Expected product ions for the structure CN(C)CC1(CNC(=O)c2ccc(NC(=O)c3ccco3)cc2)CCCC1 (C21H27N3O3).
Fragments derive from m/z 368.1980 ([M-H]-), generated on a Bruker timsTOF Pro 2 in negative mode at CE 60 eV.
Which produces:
67.0181, int 110 C4H3O-
92.0484, int 47
92.0518, int 241 C6H6N-
118.0302, int 1000 C7H4NO-
173.0381, int 55
185.0516, int 402
Ion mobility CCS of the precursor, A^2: 205.5
